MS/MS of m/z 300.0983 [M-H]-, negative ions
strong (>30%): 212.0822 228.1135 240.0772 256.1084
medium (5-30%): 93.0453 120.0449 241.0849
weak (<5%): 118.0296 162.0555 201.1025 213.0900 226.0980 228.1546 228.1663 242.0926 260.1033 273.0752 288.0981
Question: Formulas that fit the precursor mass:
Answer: C11H19F3NO3P (+0.4 ppm), C15H15N3O4 (-2.3 ppm), C14H18F2NO2P (+4.2 ppm), C8H20FN5O2S2 (+4.4 ppm); 16 CHNOPSFCl formulas within 5 ppm
Question: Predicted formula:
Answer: C15H15N3O4
Question: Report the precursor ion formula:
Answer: C15H14N3O4-
Question: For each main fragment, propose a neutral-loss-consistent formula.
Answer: 256.1084 C14H14N3O2-, 240.0772 C13H10N3O2-, 228.1135 C13H14N3O-, 212.0822 C12H10N3O-, 120.0449 C7H6NO-
Question: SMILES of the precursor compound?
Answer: c1nc(C)cc(C(=O)NC(C(=O)O)c2ccc(OC)cc2)n1
Question: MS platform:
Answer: Orbitrap ID-X
Question: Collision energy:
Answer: 20% (normalized)
